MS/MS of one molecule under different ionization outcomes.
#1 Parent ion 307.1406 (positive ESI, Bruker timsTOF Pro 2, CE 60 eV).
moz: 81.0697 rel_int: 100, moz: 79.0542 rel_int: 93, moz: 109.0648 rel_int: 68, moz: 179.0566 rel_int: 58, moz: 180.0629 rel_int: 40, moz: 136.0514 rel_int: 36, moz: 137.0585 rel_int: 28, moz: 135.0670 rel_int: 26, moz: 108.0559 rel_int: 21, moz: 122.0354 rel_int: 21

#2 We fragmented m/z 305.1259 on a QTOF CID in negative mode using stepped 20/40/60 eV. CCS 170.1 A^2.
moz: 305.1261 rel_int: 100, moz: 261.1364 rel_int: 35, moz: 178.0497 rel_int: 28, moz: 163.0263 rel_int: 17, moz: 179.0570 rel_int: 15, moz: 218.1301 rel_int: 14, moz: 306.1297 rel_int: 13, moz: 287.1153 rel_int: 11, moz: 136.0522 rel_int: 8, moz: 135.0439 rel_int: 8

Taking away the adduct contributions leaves 306.1333 from 307.1406 as [M+H]+; 306.1332 from 305.1259 as [M-H]-.
Determine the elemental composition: C14H18N4O4
Annotated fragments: from the [M-H]- precursor, 287.1153 C14H15N4O3-; 261.1364 C13H17N4O2-; 179.0570 C7H7N4O2-; 163.0263 C6H3N4O2-
Write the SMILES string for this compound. Cn1c(=O)[nH]c(=O)c2[nH]c(CC3(CC(=O)O)CCCC3)nc21
